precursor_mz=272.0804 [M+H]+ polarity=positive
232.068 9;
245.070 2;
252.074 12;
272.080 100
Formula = C12H9F4N3
Fragments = 252.074 C12H9F3N3+, 232.068 C12H8F2N3+
Smiles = Fc1ccc2ncnc(NC3CC3C(F)(F)F)c2c1
Instrument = Orbitrap ID-X
Collision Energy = 20% (normalized)
